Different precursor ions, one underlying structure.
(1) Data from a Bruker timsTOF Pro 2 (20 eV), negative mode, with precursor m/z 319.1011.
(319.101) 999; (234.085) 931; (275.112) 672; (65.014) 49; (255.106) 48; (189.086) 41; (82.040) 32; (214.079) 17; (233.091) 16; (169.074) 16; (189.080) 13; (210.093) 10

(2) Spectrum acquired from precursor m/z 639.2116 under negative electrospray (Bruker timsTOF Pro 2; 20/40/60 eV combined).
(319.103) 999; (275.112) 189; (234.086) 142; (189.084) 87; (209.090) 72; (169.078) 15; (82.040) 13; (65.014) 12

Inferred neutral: 320.1084 from 319.1011 as [M-H]-; 320.1094 from 639.2116 as [2M-H]-
Which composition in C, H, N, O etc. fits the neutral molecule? C12H15F3N4O3. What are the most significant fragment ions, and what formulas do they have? from the [2M-H]- precursor, 319.103 C12H14F3N4O3-; 189.084 C8H11F2N2O-. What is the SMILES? O=C(O)c1cc(NC(=O)C2CCCN(CC(F)(F)F)C2)n[nH]1.
